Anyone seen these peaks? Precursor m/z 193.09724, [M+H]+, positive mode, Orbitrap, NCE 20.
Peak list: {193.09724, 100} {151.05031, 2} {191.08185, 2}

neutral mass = 192.0899
precursor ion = C10H13N2O2+
formula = C10H12N2O2
rdbe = 6
groups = carboxylic acid; pyridine; pyrrolidine
smiles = O=C(O)c1ccc(N2CCCC2)nc1
